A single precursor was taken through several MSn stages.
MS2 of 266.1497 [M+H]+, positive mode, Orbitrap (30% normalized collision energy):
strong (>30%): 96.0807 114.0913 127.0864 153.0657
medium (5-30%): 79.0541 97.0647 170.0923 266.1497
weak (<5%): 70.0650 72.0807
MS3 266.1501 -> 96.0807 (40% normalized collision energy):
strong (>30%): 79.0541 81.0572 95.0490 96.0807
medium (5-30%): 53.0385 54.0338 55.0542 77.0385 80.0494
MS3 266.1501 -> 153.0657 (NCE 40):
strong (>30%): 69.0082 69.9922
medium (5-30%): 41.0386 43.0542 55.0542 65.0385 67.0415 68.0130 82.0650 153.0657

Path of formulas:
C13H20N3O3+ -(C7H10N2O3)-> C6H10N+
C13H20N3O3+ -(C6H11NO)-> C7H9N2O2+
Determine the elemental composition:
C13H19N3O3
Output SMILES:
CC(C)c1cc(NC(=O)NC2CC3CCC2O3)no1
